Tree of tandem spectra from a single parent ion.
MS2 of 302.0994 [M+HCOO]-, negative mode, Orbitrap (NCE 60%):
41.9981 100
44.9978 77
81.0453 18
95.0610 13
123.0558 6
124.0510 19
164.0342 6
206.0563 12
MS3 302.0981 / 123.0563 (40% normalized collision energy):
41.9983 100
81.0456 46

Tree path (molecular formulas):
C11H16N3O7-, minus C5H9NO6 gives C6H7N2O-
{"formula": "C10H15N3O5", "smiles": "Cc1cn(C2OC(CO)C(O)C2O)c(=O)nc1N", "name": "5-Methylcytidine"}
